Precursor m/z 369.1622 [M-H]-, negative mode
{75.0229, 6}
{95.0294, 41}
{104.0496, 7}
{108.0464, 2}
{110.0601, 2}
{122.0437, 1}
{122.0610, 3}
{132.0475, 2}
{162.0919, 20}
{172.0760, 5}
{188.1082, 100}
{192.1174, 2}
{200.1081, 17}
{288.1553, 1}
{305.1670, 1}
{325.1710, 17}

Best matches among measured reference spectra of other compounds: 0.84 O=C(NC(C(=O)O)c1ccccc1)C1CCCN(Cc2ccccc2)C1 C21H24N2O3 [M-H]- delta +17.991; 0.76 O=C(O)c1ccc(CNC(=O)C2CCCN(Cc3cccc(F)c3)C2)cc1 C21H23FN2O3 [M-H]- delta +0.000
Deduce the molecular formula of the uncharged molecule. C21H23FN2O3
What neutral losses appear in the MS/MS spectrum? CO2 (carbon dioxide) to 325.1710
Identify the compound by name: (2S)-2-({1-[(3-fluorophenyl)methyl]piperidin-3-yl}formamido)-2-phenylacetic acid
Canonical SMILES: O=C(NC(C(=O)O)c1ccccc1)C1CCCN(Cc2cccc(F)c2)C1
Which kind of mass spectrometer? Bruker timsTOF Pro 2
CE: 40 eV
CCS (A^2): 210.6
